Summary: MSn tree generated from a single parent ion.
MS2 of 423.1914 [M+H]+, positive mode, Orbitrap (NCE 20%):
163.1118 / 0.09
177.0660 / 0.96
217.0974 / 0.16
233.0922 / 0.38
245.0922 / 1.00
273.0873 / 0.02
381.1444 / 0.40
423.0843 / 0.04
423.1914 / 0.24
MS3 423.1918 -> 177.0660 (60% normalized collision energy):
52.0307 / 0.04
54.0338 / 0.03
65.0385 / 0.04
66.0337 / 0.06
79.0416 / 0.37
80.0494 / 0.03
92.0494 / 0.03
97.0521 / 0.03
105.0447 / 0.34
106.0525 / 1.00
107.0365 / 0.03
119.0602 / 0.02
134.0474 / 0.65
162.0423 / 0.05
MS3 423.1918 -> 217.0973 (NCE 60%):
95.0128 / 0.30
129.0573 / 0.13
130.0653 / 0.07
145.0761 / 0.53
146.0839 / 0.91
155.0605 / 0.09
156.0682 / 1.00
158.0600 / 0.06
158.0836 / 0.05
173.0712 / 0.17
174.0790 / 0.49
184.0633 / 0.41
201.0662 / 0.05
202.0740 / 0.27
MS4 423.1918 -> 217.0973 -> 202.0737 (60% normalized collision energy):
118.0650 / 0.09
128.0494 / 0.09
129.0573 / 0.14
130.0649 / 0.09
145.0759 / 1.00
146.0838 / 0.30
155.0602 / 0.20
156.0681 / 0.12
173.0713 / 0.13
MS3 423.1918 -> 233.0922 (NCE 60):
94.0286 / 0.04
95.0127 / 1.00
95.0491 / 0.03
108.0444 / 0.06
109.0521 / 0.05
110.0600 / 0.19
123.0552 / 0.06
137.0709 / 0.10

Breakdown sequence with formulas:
C24H27N2O5+ -(C15H18O3)-> C9H9N2O2+
C24H27N2O5+ -(C12H14O3)-> C12H13N2O2+ -(CH3)-> C11H10N2O2+
C24H27N2O5+ -(C12H14O2)-> C12H13N2O3+
{"formula": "C24H26N2O5", "smiles": "N(C(=O)c1ccco1)c1ccc(OC)c(NC(=O)COc2cc(C)ccc2C(C)C)c1"}
